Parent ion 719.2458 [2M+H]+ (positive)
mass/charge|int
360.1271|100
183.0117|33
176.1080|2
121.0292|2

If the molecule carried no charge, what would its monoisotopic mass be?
359.1191
Formula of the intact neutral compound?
C19H21NO4S
Identify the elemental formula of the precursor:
C38H43N2O8S2+
Elucidated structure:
COc1ccc2c(c1)CCN(C(=O)c1ccc(S(C)(=O)=O)cc1)CC2
Which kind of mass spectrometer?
Bruker timsTOF Pro 2
Collision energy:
stepped 20/40/60 eV
Collision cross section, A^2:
250.5
